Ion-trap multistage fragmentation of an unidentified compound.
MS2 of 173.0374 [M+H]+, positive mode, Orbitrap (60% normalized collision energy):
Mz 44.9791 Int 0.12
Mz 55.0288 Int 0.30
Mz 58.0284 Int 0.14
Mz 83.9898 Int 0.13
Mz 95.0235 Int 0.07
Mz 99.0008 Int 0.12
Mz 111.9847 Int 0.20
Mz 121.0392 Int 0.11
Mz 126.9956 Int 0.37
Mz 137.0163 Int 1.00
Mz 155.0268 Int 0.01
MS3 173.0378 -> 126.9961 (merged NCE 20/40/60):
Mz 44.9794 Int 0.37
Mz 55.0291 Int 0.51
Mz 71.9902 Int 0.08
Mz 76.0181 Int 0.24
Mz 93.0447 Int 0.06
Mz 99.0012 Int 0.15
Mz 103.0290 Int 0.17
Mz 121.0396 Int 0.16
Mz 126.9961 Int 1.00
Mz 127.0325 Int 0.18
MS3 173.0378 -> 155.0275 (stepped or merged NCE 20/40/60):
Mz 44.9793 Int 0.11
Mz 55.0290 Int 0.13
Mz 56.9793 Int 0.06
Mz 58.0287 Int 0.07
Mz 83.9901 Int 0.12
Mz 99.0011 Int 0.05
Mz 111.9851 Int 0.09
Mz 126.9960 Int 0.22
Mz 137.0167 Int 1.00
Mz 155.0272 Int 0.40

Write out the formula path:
C6H9N2O2S+ -(C2H6O)-> C4H3N2OS+
C6H9N2O2S+ -(H2O)-> C6H7N2OS+
Composition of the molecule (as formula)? C6H8N2O2S. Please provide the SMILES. CCNc1scnc1C(=O)O.
